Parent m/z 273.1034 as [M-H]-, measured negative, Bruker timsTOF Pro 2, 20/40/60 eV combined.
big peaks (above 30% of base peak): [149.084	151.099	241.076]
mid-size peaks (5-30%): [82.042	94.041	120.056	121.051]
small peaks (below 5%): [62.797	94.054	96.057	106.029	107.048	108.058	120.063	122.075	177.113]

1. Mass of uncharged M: 274.1100
2. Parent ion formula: C10H17N4O3S-
3. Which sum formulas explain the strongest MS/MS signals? 241.076 C9H13N4O2S-, 151.099 C7H11N4-, 149.084 C7H9N4-
4. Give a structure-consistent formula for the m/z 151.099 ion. C7H11N4-
5. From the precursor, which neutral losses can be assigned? CH4O (methanol) to 241.076
6. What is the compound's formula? C10H18N4O3S
7. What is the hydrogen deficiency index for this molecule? 4
8. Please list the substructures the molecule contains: methoxy; sulfonamide; piperidine
9. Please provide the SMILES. COCCS(=O)(=O)N1CCCC(c2nnc[nH]2)C1
